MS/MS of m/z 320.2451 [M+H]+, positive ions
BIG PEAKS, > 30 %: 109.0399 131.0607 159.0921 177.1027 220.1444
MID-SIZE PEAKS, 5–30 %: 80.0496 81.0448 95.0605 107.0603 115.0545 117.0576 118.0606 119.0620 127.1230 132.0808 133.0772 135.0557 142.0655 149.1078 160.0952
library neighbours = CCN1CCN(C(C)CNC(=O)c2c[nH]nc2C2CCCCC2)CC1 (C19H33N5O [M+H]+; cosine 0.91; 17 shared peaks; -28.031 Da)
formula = C17H29N5O
precursor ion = C17H30N5O+
fragments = 220.1444 C12H18N3O+, 177.1027 C10H13N2O+, 159.0921 C10H11N2+, 132.0808 C9H10N+, 131.0607 C8H7N2+, 119.0620 C7H7N2+, 109.0399 C5H5N2O+, 81.0448 C4H5N2+
groups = amide, tertiary amine, piperazine, pyrazole
smiles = n1[nH]cc(C(=O)NCCN2CCN(C)CC2)c1C1CCCCC1
instrument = Bruker timsTOF Pro 2
collision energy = 60 eV
ccs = 181.2
